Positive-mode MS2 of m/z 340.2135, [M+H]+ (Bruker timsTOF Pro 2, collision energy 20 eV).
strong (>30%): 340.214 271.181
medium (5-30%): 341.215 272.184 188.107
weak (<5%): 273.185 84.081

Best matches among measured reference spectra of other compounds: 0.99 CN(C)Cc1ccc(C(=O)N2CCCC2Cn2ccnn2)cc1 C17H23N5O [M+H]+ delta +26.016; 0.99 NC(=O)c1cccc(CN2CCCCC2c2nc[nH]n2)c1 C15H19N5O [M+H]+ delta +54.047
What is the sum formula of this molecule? C19H25N5O
What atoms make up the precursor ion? C19H26N5O+
Any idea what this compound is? 1-[(1-{[4-(pyrrolidine-1-carbonyl)phenyl]methyl}pyrrolidin-2-yl)methyl]-1H-1,2,4-triazole
Structure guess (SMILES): C1CCC(Cn2cncn2)N1Cc1ccc(C(=O)N2CCCC2)cc1
